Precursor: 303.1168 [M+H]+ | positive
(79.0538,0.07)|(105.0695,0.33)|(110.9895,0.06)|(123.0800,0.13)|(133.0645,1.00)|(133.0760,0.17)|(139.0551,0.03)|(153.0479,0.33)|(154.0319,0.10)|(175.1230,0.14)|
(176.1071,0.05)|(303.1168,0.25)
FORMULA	C16H18N2O2S
FRAGMENTS	176.1071 C11H14NO+, 175.1230 C11H15N2+, 154.0319 C7H8NOS+, 153.0479 C7H9N2S+, 133.0645 C9H9O+, 110.9895 C5H3OS+, 105.0695 C8H9+
SMILES	Cc1ccc(C(=O)NCCNC(=O)c2cccs2)cc1C
NAME	N-(2-{[(3,4-dimethylphenyl)carbonyl]amino}ethyl)thiophene-2-carboxamide
INSTRUMENT	Orbitrap ID-X
COLLISION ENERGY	stepped or merged NCE 15/20/30/60
